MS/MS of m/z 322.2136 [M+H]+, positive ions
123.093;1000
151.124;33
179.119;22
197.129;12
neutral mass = 321.2052
candidate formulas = C16H32ClNO3 (-2.3 ppm), C17H27N3O3 (+3.4 ppm), C17H27F4N (-5.1 ppm), C22H27NO (-9.2 ppm); 15 CHNOPSFCl formulas within 10 ppm
formula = C17H27N3O3
precursor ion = C17H28N3O3+
smiles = Cc1nn(C)c(C)c1CC(C)C(=O)N(CC(C)C(=O)O)C1CC1
instrument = Bruker timsTOF Pro 2
collision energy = 40 eV
ccs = 169.3
